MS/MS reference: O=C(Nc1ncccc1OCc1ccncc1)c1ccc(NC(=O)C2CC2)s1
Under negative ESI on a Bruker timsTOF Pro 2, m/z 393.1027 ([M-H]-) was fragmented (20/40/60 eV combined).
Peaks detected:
- M (5–30 %): 97.000 / 108.033 / 215.017
- S (> 30 %): 135.020 / 166.033 / 301.053 / 393.104
Ion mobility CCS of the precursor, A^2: 198.1
